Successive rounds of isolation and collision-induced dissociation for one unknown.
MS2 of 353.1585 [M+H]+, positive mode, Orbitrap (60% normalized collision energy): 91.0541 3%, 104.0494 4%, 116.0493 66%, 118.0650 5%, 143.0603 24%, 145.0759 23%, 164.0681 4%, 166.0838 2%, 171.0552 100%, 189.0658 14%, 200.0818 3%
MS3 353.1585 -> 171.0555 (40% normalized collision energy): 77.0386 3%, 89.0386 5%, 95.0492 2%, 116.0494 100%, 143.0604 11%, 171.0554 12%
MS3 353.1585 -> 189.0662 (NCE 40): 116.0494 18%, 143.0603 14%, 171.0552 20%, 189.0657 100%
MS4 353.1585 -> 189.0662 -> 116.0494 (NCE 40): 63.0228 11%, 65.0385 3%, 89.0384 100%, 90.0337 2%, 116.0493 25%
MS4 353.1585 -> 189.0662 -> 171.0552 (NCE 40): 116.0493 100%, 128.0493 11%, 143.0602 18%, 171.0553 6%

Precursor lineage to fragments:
C17H20F3N4O+ -(C7H13F3N2)-> C10H7N2O+
- Which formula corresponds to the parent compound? C17H19F3N4O
- Output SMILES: n1cc(C(=O)NCC2CCN(CC(F)(F)F)C2)n(-c2ccccc2)c1
